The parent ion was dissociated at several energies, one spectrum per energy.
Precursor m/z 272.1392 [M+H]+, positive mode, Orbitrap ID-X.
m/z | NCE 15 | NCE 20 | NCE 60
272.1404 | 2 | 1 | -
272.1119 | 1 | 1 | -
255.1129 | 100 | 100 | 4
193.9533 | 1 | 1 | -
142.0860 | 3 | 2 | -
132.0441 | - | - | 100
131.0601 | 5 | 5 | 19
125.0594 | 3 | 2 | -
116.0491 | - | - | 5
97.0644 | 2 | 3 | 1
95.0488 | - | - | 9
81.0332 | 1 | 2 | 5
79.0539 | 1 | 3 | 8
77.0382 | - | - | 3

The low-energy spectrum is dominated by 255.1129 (C15H15N2O2+), the high-energy spectrum by 132.0441 (C8H6NO+).
fragments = 255.1129 C15H15N2O2+; 132.0441 C8H6NO+; 131.0601 C8H7N2+
formula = C15H17N3O2
smiles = NCc1ccc(-c2noc(C3CC4CCC3O4)n2)cc1
